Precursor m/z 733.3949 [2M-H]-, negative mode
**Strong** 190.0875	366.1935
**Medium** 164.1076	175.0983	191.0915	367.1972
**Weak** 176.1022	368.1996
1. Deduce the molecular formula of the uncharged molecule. C20H25N5O2
2. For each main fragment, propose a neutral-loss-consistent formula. 366.1935 C20H24N5O2-; 190.0875 C11H12NO2-; 175.0983 C9H11N4-; 164.1076 C10H14NO-
3. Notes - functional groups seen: phenol; urea; benzene ring; pyridine; pyrazole
4. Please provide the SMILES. CC(CCc1ccc(O)cc1)NC(=O)Nc1cnc2c(cnn2C(C)C)c1
5. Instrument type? Bruker timsTOF Pro 2
6. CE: 40 eV
7. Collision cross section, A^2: 273.3
